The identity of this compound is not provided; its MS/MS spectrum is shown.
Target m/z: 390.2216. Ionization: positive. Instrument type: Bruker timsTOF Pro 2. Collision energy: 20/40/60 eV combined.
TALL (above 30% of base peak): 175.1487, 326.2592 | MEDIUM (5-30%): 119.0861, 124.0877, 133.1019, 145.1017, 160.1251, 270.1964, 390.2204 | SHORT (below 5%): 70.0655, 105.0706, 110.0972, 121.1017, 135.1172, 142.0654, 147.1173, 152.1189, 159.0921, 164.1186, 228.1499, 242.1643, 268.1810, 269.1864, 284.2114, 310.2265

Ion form [M+H]+; neutral M computed as 390.2216 - 1.0073 = 389.2143.
Within 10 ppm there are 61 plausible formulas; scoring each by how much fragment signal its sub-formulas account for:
C12H33FN7O2PS +1.3 ppm, 89%
C21H31N3O2S +1.6 ppm, 100%
C11H29F2N9O2S +2.6 ppm, 88%
C19H36NO3PS -2.6 ppm, 99%
C20H36ClNO2S -3.1 ppm, 95%
Looks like C21H31N3O2S is the answer: fragments fit, +1.6 ppm, RDBE 8.
How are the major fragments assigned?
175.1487 C13H19+, loss of C8H13N3O2S
160.1251 C12H16+, loss of C9H16N3O2S
152.1189 C8H14N3+, loss of C13H18O2S
147.1173 C11H15+, loss of C10H17N3O2S
145.1017 C11H13+, loss of C10H19N3O2S
124.0877 C6H10N3+, loss of C15H22O2S
119.0861 C9H11+, loss of C12H21N3O2S
Assign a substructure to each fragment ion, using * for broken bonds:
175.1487 *Cc1c(C)cc(C(C)(C)C)cc1C
160.1251 *c1c(C)cc(C(C)(C)C)cc1C
152.1189 *c1nnc(C(C)C)n1C1CC1
119.0861 *Cc1c(C)cc(*)cc1C
Formula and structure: C21H31N3O2S; Cc1cc(C(C)(C)C)cc(C)c1CS(=O)(=O)c1nnc(C(C)C)n1C1CC1
